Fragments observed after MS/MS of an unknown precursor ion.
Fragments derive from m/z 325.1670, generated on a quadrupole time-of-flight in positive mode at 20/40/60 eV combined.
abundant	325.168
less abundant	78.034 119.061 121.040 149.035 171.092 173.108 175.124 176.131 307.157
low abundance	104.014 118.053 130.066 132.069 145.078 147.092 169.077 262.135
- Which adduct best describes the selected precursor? [M+H]+
- What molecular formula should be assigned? C18H20N4O2
- Structure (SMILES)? c1(C(N)=O)ccc(C(=O)Nc2ccccc2N2CCCCC2)cn1
